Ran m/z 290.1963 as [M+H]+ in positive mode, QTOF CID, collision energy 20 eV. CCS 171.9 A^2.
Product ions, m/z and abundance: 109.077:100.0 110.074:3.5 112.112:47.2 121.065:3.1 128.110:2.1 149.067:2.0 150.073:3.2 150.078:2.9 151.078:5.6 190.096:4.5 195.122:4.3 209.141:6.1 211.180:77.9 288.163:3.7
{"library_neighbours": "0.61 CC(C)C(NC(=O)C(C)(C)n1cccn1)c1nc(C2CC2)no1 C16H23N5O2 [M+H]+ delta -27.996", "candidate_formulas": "C15H31NS2 (-2.7 ppm), C15H23N5O (-4.3 ppm), C12H24FN5O2 (-8.2 ppm), C18H27NS (+9.0 ppm), C10H23N7O3 (+9.6 ppm); 9 CHNOPSFCl formulas within 10 ppm", "formula": "C15H23N5O", "rdbe": "7", "smiles": "Cc1nn(C)cc1CNC1CCCOC1c1cnn(C)c1"}
